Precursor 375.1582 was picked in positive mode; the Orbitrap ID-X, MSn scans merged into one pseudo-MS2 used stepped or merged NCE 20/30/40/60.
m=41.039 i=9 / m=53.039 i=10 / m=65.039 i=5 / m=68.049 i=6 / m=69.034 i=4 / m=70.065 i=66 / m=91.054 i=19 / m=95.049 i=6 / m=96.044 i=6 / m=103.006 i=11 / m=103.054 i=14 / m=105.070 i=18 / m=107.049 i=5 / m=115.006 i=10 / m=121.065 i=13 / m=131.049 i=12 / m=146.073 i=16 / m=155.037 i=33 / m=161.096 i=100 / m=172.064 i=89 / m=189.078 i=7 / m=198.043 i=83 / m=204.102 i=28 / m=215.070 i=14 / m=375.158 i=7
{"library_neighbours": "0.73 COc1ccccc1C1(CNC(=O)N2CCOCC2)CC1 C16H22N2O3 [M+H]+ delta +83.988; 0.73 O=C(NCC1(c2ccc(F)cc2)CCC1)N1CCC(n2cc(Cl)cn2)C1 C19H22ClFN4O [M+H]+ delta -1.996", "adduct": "[M+H]+", "candidate_formulas": "C19H23ClN4O2 (-0.1 ppm), C18H23N4O3P (+0.4 ppm), C16H27Cl2F3N2 (+1.6 ppm); 52 CHNOPSFCl formulas within 5 ppm", "formula": "C19H23ClN4O2", "fragments": "198.043 C8H9ClN3O+; 172.064 C7H11ClN3+; 161.096 C11H13O+", "smiles": "n1(C2CCN(C(=O)NCC3(c4ccccc4OC)CC3)C2)cc(Cl)cn1"}
